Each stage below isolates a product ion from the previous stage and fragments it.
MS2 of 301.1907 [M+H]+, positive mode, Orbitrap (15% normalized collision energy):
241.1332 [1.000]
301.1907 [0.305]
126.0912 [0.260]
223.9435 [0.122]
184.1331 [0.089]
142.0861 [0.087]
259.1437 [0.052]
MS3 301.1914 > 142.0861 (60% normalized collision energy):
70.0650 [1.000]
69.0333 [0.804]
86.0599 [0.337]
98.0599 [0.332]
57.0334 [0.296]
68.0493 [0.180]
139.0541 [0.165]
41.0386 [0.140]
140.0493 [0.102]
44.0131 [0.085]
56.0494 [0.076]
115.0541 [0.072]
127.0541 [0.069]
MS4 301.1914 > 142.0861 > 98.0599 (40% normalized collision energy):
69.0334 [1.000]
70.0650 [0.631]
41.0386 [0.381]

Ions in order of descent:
C18H25N2O2+ -(C11H13N)-> C7H12NO2+ -(C2H4O)-> C5H8NO+
Which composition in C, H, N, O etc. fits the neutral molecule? C18H24N2O2
Compound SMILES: CC(C)OCCCN1C(=O)CCC1c1c[nH]c2ccccc12
